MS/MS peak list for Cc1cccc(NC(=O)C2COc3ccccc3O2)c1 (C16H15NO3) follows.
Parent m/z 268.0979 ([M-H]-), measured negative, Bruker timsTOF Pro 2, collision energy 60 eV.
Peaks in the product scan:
strong (>30%): 93.034 [C6H5O-] 108.022 [C6H4O2-] 109.030 [C6H5O2-]
medium (5-30%): 91.020 [C6H3O-]
weak (<5%): 121.030 [C7H5O2-]
